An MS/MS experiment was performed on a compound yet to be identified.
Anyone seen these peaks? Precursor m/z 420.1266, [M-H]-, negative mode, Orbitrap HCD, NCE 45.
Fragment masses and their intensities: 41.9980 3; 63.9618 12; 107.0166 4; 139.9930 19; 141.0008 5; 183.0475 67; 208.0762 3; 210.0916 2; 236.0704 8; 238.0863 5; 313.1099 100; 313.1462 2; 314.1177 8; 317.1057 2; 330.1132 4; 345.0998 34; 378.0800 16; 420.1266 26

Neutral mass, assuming [M-H]-: 420.1266 + 1.0073 = 421.1339 Da.
My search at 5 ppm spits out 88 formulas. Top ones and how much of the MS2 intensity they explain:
C19H24ClN5O2S -0.1 ppm, 95%
C18H24N5O3PS +0.3 ppm, 95%
C16H27N3O6S2 -0.6 ppm, 94%
C17H20FN7O3S +1.5 ppm, 95%
C24H23NO4S -2.1 ppm, 100%
The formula C24H23NO4S best accounts for the observed fragments, at -2.1 ppm and RDBE 14.
Candidate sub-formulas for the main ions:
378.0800 C21H16NO4S-, loss of propene (C3H6)
314.1177 C21H16NO2-, loss of C3H6O2S
313.1099 C21H15NO2-, loss of C3H7O2S
236.0704 C15H10NO2-, loss of C9H12O2S
183.0475 C9H11O2S-, loss of C15H11NO2
139.9930 C6H4O2S-, loss of C18H18NO2
63.9618 O2S-, loss of C24H22NO2
Structural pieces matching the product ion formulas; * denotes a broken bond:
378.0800 *S(=O)(=O)c1ccc(C(=O)Nc2ccc(C)cc2C(=O)c2ccccc2)cc1
314.1177 *c1ccc(C(=O)Nc2ccc(C)cc2C(=O)c2ccccc2)cc1
313.1099 *c1ccc(C(=O)Nc2ccc(C)cc2C(=O)c2ccccc2)cc1
236.0704 *C(=O)Nc1ccc(C)cc1C(=O)c1ccccc1
These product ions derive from Cc1ccc(NC(=O)c2ccc(S(=O)(=O)C(C)C)cc2)c(C(=O)c2ccccc2)c1, molecular formula C24H23NO4S.
